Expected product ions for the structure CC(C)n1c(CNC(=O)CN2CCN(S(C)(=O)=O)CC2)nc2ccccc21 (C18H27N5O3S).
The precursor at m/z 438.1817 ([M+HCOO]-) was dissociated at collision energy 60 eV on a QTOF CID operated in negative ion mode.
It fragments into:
78.972 5 HNO2S-
78.985 4 CH3O2S-
93.996 22 CH4NO2S-
117.045 21 C7H5N2-
130.053 3
144.057 6 C8H6N3-
146.072 100 C8H8N3-
220.075 3 C7H14N3O3S-
243.127 2
272.151 10 C14H18N5O-
CCS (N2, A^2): 218.2
